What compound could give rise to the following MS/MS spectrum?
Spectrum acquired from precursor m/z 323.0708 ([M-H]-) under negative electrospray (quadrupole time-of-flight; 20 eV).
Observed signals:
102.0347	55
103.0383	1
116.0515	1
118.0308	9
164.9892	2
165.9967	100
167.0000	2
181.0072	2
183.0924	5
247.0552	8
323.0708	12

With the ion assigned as [M-H]-, the free molecule has mass 323.0708 + 1.0073 = 324.0781.
Formula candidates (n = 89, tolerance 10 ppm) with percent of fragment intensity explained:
C14H16N2O5S +0.3 ppm, 100%
C16H13N4O2P +1.4 ppm, 100%
C11H14F2N2O7 +3.6 ppm, 100%
C9H11F3N6O4 -4.0 ppm, 100%
Explained-intensity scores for C14H16N2O5S and C16H13N4O2P are indistinguishable; the molecular formula is C14H16N2O5S (+0.3 ppm, RDBE 8).
Candidate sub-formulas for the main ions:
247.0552 C12H11N2O2S-, loss of C2H4O3
165.9967 C7H4NO2S-, loss of C7H11NO3
102.0347 C7H4N-, loss of C7H11NO5S
Assigned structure N1(S(=O)(=O)c2ccccc2C#N)CCCC1(COC)C(=O)O; molecular formula C14H16N2O5S.
Stereochemistry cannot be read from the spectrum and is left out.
